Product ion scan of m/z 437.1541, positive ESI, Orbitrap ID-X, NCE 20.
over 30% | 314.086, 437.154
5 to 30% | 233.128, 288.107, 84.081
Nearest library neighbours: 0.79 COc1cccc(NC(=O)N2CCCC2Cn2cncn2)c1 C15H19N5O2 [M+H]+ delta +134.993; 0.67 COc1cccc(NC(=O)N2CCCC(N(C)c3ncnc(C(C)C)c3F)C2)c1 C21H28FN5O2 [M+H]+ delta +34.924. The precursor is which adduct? [M+H]+. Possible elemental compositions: C25H20N6S (-0.4 ppm), C19H19F3N6O3 (-0.6 ppm), C11H23F3N8O5S (+0.9 ppm), C16H20F4N6O4 (-3.2 ppm); 118 CHNOPSFCl formulas within 5 ppm. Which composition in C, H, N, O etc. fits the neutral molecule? C19H19F3N6O3. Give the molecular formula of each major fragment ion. 314.086 C12H11F3N5O2+; 288.107 C11H13F3N5O+; 233.128 C13H17N2O2+. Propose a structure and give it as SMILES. C1CN(C(=O)Nc2ccccc2OC)CC1COc1ccc2nnc(C(F)(F)F)n2n1.
